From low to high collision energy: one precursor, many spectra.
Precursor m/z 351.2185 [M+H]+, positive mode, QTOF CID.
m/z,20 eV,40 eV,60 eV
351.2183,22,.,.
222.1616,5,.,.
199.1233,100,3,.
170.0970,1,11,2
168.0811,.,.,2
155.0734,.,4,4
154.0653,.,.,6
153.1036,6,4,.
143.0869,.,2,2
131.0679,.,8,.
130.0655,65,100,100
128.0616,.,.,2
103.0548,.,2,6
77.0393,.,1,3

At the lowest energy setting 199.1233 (C13H15N2+) is the base peak; at the highest, 130.0655 (C9H8N+) is.
{"fragments": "199.1233 C13H15N2+; 170.0970 C12H12N+; 130.0655 C9H8N+", "formula": "C21H26N4O", "name": "{[4-({1-[(1H-indol-4-yl)methyl]pyrrolidin-3-yl}oxy)pyridin-2-yl]methyl}dimethylamine", "smiles": "CN(C)Cc1cc(OC2CCN(Cc3cccc4[nH]ccc34)C2)ccn1"}
